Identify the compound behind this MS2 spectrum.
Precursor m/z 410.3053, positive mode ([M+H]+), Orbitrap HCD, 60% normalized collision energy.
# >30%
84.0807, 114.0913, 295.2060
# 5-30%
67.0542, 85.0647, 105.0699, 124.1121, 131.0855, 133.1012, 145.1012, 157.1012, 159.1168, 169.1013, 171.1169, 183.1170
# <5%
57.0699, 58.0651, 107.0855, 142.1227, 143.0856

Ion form [M+H]+; neutral M computed as 410.3053 - 1.0073 = 409.2980.
Entry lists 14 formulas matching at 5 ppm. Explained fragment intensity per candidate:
C27H39NO2 -0.1 ppm, 100%
C20H39N7S -1.8 ppm, 72%
C20H36FN7O +3.6 ppm, 96%
Looks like C27H39NO2 is the answer: fragments fit, -0.1 ppm, RDBE 9.
Breaking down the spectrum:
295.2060 C21H27O+, loss of C6H13NO
171.1169 C13H15+, loss of C14H25NO2
157.1012 C12H13+, loss of C15H27NO2
133.1012 C10H13+, loss of C17H27NO2
131.0855 C10H11+, loss of C17H29NO2
114.0913 C6H12NO+, loss of C21H28O
84.0807 C5H10N+, loss of C22H30O2; tetrahydropyridinium (piperidine type)
Matched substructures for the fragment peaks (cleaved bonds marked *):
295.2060 *C(C)c1ccc2c(c1C)CC1C2CC=C2CC(O)CCC21C
114.0913 *C1NCC(C)CC1O
Name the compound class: Benzenoids > Fluorenes
Occurrence, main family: Melanthiaceae
Everything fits Veratramine, C27H39NO2, SMILES Cc1c(C(C)C2NCC(C)CC2O)ccc2c1CC1C2CC=C2CC(O)CCC21C.
